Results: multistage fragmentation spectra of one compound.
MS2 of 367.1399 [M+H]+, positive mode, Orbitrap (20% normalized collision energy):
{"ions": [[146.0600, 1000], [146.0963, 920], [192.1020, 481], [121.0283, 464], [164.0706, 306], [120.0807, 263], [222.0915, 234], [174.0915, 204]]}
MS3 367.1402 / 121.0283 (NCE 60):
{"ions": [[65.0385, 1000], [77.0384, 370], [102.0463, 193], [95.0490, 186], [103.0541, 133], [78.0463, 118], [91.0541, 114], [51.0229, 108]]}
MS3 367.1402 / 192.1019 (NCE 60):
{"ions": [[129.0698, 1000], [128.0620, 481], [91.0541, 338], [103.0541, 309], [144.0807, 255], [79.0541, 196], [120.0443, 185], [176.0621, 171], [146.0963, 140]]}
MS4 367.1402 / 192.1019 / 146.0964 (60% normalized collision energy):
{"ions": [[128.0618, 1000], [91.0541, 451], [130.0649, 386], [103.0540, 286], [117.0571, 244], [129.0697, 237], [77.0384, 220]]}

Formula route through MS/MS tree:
C19H19N4O4+, minus C8H5N3O2 gives C11H14NO2+, minus CH2O2 gives C10H12N+
Chemical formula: C19H18N4O4
Structure, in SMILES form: CC(C(=O)NC(Cc1ccccc1)C(=O)O)n1nnc2ccccc2c1=O
